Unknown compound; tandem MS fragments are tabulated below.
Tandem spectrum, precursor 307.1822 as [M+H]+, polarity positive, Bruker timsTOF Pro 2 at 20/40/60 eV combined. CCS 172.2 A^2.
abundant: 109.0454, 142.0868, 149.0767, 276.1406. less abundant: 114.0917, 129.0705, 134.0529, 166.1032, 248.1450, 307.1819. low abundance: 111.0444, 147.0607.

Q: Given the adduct [M+H]+, what is the neutral mass? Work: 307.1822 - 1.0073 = 306.1749 Da.
How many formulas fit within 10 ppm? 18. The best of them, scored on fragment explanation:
C10H23FN8S -0.4 ppm, 48%
C17H23FN2O2 +1.9 ppm, 100%
C14H24F2N2O3 -1.9 ppm, 54%
C7H21F3N8O2 +3.2 ppm, 48%
Looks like C17H23FN2O2 is the answer: fragments fit, +1.9 ppm, RDBE 7.
Product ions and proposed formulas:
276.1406 C16H19FNO2+, loss of methylamine (CH5N)
248.1450 C15H19FNO+, loss of C2H5NO
149.0767 C10H10F+, loss of C7H14N2O2
142.0868 C7H12NO2+, loss of C10H12FN
109.0454 C7H6F+, loss of C10H18N2O2; fluorobenzyl
Parts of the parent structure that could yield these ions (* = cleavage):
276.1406 *C(=O)CCCCC(=O)N1CCCC1c1cccc(F)c1
248.1450 *CCCCC(=O)N1CCCC1c1cccc(F)c1
149.0767 *CCCC(*)c1cccc(F)c1
142.0868 *C(=O)CCCCC(=O)NC
The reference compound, c1ccc(F)cc1C1CCCN1C(=O)CCCCC(=O)NC, has the formula C17H23FN2O2.
